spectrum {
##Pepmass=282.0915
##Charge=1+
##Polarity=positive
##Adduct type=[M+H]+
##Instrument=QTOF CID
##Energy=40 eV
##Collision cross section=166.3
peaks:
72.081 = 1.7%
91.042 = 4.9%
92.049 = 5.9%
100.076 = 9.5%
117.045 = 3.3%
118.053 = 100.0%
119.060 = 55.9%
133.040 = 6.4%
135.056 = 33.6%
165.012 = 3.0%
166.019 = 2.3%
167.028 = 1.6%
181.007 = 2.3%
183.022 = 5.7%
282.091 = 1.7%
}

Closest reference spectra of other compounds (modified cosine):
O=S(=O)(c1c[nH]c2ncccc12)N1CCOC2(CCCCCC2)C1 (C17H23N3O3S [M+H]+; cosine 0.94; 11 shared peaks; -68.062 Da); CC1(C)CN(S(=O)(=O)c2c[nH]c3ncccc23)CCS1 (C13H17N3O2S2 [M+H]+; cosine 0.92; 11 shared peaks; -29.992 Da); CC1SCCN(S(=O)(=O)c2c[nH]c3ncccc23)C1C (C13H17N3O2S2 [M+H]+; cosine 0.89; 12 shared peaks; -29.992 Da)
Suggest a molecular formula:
C12H15N3O3S
Interpreted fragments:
183.022 C7H7N2O2S+; 165.012 C7H5N2OS+; 119.060 C7H7N2+; 118.053 C7H6N2+; 117.045 C7H5N2+; 100.076 C5H10NO+
Structure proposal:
C1CN(S(=O)(=O)c2c[nH]c3ncccc23)CC(C)O1
